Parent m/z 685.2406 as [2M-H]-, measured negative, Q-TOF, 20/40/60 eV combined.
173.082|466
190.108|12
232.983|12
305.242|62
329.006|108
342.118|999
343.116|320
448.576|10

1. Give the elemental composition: C17H15F2N5O
2. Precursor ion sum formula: C34H29F4N10O2-
3. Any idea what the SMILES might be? O=C(NCc1nc(-c2ccccc2)n[nH]1)NCc1cc(F)ccc1F
